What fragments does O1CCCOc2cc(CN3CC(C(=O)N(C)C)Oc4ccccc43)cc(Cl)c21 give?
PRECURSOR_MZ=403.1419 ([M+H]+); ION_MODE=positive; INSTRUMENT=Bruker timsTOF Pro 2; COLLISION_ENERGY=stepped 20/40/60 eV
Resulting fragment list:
strong (>30%): 197.038
medium (5-30%): 403.143 169.006 157.006
weak (<5%): 133.065 105.071
